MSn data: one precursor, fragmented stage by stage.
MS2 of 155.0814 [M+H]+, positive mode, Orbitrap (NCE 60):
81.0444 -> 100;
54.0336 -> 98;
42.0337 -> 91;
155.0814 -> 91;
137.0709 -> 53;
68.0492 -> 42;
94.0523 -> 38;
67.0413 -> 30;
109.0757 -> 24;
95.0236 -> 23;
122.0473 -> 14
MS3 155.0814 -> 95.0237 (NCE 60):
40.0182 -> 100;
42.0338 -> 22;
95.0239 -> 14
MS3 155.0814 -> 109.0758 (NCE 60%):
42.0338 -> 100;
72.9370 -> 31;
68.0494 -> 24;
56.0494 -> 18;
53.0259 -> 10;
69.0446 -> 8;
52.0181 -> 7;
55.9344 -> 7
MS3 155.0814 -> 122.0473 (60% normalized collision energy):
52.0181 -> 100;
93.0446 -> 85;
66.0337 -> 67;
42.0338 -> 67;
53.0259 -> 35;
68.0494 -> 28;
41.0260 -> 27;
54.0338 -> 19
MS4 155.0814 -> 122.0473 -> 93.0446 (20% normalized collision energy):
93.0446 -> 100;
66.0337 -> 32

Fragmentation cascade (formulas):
C7H11N2O2+ -(C3H8O)-> C4H3N2O+
C7H11N2O2+ -(CH2O2)-> C6H9N2+
C7H11N2O2+ -(CH5O)-> C6H6N2O+ -(CHO)-> C5H5N2+
What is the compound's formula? C7H10N2O2. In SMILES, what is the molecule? CCc1cc(C(=O)O)nn1C.
